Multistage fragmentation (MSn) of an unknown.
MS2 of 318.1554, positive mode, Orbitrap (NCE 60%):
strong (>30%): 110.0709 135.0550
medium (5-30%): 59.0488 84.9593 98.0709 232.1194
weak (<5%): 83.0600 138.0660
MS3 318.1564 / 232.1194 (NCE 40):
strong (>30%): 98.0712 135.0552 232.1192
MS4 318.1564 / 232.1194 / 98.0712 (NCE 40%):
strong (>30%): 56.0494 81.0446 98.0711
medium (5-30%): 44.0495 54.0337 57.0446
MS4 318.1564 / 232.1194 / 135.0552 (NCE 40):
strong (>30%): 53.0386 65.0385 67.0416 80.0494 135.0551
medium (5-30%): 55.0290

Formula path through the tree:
C15H20N5O3+, minus C4H6O2 gives C11H14N5O+, minus C7H6N2O gives C4H8N3+
C15H20N5O3+, minus C4H6O2 gives C11H14N5O+, minus C4H7N3 gives C7H7N2O+
1. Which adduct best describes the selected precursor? [M+H]+
2. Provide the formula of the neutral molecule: C15H19N5O3
3. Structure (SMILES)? CCOCC(=O)Nc1cc(C)nn1-c1nc(=O)c2c([nH]1)CCC2
4. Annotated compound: 2-ethoxy-N-(3-methyl-1-(4-oxo-4,5,6,7-tetrahydro-3H-cyclopenta(d)pyrimidin-2-yl)-1H-pyrazol-5-yl)acetamide
